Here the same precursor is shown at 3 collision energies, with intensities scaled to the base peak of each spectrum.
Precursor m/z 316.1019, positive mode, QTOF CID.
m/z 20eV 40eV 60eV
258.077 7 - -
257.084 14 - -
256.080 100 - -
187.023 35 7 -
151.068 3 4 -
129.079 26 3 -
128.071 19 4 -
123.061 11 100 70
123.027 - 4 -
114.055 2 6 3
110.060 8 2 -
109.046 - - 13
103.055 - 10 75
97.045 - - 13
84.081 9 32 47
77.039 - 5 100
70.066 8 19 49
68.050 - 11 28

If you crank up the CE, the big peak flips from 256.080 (C12H15FNO2S+) to 77.039 (C6H5+).
PRECURSOR_TYPE: [M+H]+. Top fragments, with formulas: 256.080 C12H15FNO2S+; 187.023 C8H8FO2S+; 129.079 C6H11NO2+; 128.071 C6H10NO2+; 123.061 C8H8F+; 103.055 C8H7+; 84.081 C5H10N+; 77.039 C6H5+. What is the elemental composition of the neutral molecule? C14H18FNO4S. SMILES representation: Cc1cc(F)cc(C)c1S(=O)(=O)N(CCC(=O)O)C1CC1.
